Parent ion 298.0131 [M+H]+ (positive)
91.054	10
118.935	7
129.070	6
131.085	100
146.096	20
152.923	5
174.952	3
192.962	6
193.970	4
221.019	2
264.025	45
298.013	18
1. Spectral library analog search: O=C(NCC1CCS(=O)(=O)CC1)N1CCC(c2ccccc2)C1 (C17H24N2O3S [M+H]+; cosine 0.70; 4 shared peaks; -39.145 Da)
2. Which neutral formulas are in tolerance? C13H3F4NO3 (+3.1 ppm), C13H12ClNOS2 (+3.2 ppm), C12H12NO2PS2 (+3.8 ppm), C6H14F2NO4PS2 (-3.9 ppm); 32 CHNOPSFCl formulas within 5 ppm
3. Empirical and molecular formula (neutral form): C13H12ClNOS2
4. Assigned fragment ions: 146.096 C10H12N+; 131.085 C10H11+; 91.054 C7H7+
5. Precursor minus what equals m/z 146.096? C3HClOS2
6. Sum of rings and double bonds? 8
7. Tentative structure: CC1c2ccccc2CCN1c1ssc(=O)c1Cl
8. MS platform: Orbitrap ID-X
9. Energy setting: NCE 30%
